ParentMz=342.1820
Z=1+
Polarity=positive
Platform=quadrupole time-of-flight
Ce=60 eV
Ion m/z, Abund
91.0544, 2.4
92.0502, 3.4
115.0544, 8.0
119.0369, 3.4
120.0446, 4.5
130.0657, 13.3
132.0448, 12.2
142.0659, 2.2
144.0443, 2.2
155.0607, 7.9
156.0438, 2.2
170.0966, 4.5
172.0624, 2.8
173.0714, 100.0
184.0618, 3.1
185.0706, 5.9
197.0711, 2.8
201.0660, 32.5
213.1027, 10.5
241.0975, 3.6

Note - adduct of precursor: [M+H]+
Molecular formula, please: C19H23N3O3
Structure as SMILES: O=C(CCc1nc2ccccc2c(=O)n1C1CC1)NCC1CCCO1
